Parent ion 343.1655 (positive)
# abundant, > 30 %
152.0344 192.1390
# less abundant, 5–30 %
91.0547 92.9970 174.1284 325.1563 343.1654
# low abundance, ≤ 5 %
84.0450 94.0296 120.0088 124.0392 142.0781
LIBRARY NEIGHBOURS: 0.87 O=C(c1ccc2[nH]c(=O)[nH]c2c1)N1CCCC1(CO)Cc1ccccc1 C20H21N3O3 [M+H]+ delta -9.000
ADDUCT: [M+H]+
NEUTRAL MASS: 342.1580
CANDIDATE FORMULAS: C19H22N2O4 (+0.8 ppm), C20H18N6 (-3.1 ppm), C14H23ClN6O2 (+3.3 ppm), C12H19FN8O3 (+5.3 ppm), C15H32ClO2PS (+9.7 ppm); 58 CHNOPSFCl formulas within 10 ppm
FORMULA: C19H22N2O4
PRECURSOR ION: C19H23N2O4+
SMILES: COc1cc(=O)[nH]cc1C(=O)N1CCCC(CO)(c2ccccc2)C1
INSTRUMENT: Bruker timsTOF Pro 2
COLLISION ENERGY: stepped 20/40/60 eV
CCS: 176.5
